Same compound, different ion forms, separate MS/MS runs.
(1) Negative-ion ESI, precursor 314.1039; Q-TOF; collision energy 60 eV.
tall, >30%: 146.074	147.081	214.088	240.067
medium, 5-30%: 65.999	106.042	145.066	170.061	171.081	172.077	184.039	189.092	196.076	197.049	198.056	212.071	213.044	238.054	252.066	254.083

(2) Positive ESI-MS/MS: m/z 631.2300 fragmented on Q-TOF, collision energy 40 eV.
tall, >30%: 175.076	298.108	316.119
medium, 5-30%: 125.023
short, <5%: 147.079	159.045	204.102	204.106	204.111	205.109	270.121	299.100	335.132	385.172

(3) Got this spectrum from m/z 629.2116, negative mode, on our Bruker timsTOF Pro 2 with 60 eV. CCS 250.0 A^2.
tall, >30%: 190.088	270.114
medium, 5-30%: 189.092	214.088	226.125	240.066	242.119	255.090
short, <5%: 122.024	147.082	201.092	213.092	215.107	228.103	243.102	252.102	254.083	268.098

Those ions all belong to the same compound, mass 315.1112 from 314.1039 as [M-H]-, 315.1114 from 631.2300 as [2M+H]+, 315.1094 from 629.2116 as [2M-H]-.
1. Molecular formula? C17H17NO5
2. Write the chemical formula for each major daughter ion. from the [2M+H]+ precursor, 316.119 C17H18NO5+, 298.108 C17H16NO4+, 175.076 C11H11O2+, 125.023 C6H5O3+
3. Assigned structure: CC1(C)Cc2ccc(C(=O)NCc3ccc(C(=O)O)o3)cc2O1
